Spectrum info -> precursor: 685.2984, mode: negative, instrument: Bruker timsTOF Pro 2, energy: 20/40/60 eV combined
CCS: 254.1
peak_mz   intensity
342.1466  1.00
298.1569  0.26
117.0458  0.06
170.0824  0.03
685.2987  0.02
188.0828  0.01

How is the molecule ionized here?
[2M-H]-
Which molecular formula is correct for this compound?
C18H21N3O4
Which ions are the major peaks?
342.1466 C18H20N3O4-; 298.1569 C17H20N3O2-; 117.0458 C7H5N2-
Report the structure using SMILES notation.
CC(C(=O)N1CC2COCCC2(C(=O)O)C1)n1cnc2ccccc21
